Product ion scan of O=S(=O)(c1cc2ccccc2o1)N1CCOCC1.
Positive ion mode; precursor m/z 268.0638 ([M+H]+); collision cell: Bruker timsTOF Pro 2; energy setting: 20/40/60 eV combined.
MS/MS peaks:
77.039 [177]
86.061 [258]
89.039 [422]
105.034 [251]
117.034 [89]
133.029 [705]
150.023 [80]
160.076 [40]
176.108 [64]
180.996 [372]
204.103 [999]
268.065 [42]
